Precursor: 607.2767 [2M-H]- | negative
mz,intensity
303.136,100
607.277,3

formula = C16H20N2O4
fragments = 303.136 C16H19N2O4-
instrument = Bruker timsTOF Pro 2
collision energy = 20 eV
ccs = 244.2
